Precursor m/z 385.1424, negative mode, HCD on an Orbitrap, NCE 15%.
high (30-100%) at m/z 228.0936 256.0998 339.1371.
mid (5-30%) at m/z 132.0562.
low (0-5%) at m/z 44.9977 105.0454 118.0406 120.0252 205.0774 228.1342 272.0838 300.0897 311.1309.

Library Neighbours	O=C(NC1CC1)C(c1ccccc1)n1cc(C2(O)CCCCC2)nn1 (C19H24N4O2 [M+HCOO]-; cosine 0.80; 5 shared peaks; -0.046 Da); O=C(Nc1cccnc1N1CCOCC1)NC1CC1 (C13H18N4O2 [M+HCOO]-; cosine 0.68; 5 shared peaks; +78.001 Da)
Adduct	[M+HCOO]-
Candidate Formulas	C22H19F3 (+0.9 ppm), C17H17FN6O (-1.7 ppm), C14H26FO6P (-2.7 ppm); 29 CHNOPSFCl formulas within 5 ppm
Formula	C17H17FN6O
Smiles	Cn1cc(-c2cn(C(C(=O)NC3CC3)c3ccc(F)cc3)nn2)cn1
